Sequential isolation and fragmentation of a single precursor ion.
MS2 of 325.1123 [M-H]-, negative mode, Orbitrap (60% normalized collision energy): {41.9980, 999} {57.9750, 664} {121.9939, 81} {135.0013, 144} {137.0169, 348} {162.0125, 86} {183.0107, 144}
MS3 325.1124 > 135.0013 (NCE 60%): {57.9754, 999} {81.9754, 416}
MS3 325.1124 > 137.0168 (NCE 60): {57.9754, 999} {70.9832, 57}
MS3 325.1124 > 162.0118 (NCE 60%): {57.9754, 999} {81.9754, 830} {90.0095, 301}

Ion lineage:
C17H17N4OS- -(C11H14N2O)-> C6H3N2S-
C17H17N4OS- -(C11H12N2O)-> C6H5N2S-
FORMULA	C17H18N4OS
SMILES	Cc1nc2sccn2c1C(=O)NN=Cc1ccc(C(C)C)cc1
